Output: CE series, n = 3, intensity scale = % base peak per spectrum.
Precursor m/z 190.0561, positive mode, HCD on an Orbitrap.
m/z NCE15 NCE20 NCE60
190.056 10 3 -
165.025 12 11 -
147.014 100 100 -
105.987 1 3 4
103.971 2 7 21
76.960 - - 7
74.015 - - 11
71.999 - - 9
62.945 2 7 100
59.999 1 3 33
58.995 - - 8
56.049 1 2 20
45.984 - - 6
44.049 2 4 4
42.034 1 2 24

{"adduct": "[M+H]+", "fragments": "147.014 C4H8N2PS+; 103.971 C2H3NPS+; 42.034 C2H4N+", "formula": "C6H12N3PS", "class": "Organic acids and derivatives / Organic thiophosphoric acids and derivatives", "smiles": "S=P(N1CC1)(N1CC1)N1CC1", "name": "thiotepa"}
